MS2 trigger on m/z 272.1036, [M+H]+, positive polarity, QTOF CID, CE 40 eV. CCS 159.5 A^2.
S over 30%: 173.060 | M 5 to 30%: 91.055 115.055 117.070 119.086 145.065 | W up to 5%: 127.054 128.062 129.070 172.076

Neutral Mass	271.0957
Fragments	173.060 C11H9O2+; 145.065 C10H9O+; 119.086 C9H11+; 117.070 C9H9+; 115.055 C9H7+
Formula	C14H13N3O3
Rdbe	10
Name	3,5-dimethyl-N-(4-methyl-1,2,5-oxadiazol-3-yl)-1-benzofuran-2-carboxamide
Smiles	Cc1ccc2oc(C(=O)Nc3nonc3C)c(C)c2c1
